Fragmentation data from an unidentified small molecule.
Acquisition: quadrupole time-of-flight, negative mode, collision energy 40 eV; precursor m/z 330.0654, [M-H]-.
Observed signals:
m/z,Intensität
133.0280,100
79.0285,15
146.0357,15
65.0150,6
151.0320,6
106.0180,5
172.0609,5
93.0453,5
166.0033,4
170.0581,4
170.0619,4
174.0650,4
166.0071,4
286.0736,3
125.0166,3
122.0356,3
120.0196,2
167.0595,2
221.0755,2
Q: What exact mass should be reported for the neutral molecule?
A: 331.0724
Q: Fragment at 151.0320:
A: C9H8Cl-
Q: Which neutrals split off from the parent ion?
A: CO2 (carbon dioxide) to 286.0736
Q: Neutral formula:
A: C16H14ClN3O3
Q: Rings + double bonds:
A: 11
Q: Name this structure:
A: 5-[2-(2-chlorophenyl)pyrrolidine-1-carbonyl]pyrazine-2-carboxylic acid
Q: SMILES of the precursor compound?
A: O=C(O)c1cnc(C(=O)N2CCCC2c2ccccc2Cl)cn1
